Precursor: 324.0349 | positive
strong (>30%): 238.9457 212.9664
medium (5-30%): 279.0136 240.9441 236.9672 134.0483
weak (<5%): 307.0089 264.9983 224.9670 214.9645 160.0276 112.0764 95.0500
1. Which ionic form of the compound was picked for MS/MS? [M+H]+
2. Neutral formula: C13H14BrN3O2
3. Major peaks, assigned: 307.0089 C13H12BrN2O2+; 279.0136 C12H12BrN2O+; 236.9672 C9H6BrN2O+; 224.9670 C8H6BrN2O+; 212.9664 C7H6BrN2O+; 134.0483 C7H6N2O+; 112.0764 C6H10NO+
4. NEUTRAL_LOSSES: H3N (ammonia) to 307.0089; CH3NO (formamide (or NH3 + CO)) to 279.0136
5. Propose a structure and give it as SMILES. n1c(NCC2(CC(N)=O)CC2)oc2ccc(Br)cc12
6. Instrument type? Bruker timsTOF Pro 2
7. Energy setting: 40 eV
8. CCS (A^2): 164.4
